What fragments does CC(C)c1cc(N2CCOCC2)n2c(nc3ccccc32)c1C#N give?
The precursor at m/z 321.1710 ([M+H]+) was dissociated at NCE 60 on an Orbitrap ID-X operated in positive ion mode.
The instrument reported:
(250.1211;35)
(261.1131;85)
(262.1211;47)
(263.1288;56)
(277.1447;44)
(305.1395;84)
(306.1474;42)
(321.1707;100)
